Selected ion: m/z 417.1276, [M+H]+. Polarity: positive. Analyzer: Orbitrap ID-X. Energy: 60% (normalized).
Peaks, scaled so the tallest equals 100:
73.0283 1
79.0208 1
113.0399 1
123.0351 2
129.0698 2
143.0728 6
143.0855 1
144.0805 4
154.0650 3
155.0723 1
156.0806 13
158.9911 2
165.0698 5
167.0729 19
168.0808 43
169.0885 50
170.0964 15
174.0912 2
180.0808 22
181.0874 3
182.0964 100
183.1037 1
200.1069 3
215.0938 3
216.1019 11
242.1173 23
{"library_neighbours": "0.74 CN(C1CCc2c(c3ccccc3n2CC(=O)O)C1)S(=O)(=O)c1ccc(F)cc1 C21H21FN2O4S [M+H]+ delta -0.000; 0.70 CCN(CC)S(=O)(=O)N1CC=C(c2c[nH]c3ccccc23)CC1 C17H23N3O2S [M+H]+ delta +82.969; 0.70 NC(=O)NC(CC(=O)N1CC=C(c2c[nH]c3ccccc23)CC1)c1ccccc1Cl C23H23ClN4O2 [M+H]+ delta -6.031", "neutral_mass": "416.1206", "formula": "C21H21FN2O4S", "fragments": "242.1173 C15H16NO2+, 182.0964 C13H12N+, 168.0808 C12H10N+", "class": "Organoheterocyclic compounds > Indoles and derivatives > Carbazoles", "smiles": "O=C(O)CCn1c2c(c3ccccc31)CC(NS(=O)(=O)c1ccc(F)cc1)CC2", "name": "Ramatroban"}
